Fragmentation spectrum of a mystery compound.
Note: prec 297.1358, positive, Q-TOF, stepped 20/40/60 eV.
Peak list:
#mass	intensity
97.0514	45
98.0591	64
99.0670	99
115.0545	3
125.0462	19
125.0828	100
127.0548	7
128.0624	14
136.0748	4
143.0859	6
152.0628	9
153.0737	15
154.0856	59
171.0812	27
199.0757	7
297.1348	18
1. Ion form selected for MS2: [M+H]+
2. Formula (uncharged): C16H16N4O2
3. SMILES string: CC(Oc1cccc2ccccc12)C(=O)Nc1ncnn1C
